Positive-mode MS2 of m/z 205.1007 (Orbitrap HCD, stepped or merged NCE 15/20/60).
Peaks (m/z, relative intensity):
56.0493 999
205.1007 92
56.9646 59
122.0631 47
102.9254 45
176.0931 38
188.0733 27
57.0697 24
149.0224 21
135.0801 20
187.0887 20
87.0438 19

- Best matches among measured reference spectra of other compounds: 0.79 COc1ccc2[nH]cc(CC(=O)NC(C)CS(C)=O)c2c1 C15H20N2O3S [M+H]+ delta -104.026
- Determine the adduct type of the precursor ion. [M+H-H2O]+
- Formulas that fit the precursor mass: C8H18N2O3S (+0.8 ppm), C8H16ClFN4 (-3.4 ppm), C9H11FN6 (+4.8 ppm); 6 CHNOPSFCl formulas within 5 ppm
- Neutral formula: C8H18N2O3S
- Any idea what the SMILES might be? OC(=O)C(N)CCS(=N)(=O)CCCC
- Which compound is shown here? l-buthionine sulfoximine
